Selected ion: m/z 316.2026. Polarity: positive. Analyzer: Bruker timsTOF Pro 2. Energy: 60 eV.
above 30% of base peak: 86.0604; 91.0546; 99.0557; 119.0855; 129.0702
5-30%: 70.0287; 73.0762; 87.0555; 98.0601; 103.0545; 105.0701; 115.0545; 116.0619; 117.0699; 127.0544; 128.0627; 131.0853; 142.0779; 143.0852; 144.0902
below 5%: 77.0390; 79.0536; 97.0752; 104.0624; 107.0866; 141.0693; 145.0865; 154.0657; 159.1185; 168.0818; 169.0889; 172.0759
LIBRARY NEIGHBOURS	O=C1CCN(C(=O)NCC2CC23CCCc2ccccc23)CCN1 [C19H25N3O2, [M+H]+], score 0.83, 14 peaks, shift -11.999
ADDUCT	[M+H]+
CANDIDATE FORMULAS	C11H25N9S (-0.1 ppm), C18H25N3O2 (+2.1 ppm), C12H27F2N3O4 (-5.2 ppm), C11H22FN9O (+6.9 ppm), C13H23F2N7 (-9.4 ppm); 18 CHNOPSFCl formulas within 10 ppm
FORMULA	C18H25N3O2
RDBE	8
GROUPS	lactam; urea; benzene ring
NAME	N-{[1-(2,4-dimethylphenyl)cyclopropyl]methyl}-5-oxo-1,4-diazepane-1-carboxamide
SMILES	Cc1ccc(C2(CNC(=O)N3CCNC(=O)CC3)CC2)c(C)c1
